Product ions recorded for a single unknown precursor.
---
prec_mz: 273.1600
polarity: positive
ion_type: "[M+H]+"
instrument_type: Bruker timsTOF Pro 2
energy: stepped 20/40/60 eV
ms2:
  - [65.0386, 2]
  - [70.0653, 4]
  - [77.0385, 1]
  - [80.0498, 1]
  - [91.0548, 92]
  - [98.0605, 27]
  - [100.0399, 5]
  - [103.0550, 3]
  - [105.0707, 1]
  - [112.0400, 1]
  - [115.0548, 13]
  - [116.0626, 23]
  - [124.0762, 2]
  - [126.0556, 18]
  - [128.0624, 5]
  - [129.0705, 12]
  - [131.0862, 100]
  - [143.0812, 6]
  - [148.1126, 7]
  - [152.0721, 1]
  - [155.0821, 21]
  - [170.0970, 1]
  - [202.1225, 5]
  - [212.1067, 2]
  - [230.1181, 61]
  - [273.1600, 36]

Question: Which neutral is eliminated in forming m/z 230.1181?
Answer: C2H5N
Question: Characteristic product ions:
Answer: 91.0548 = benzyl/tropylium
Question: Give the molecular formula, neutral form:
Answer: C16H20N2O2
Question: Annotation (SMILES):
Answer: CN1CC(C(=O)NCC2CC2c2ccccc2)CC1=O
Question: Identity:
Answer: 1-methyl-5-oxo-N-{[(1R,2R)-2-phenylcyclopropyl]methyl}pyrrolidine-3-carboxamide
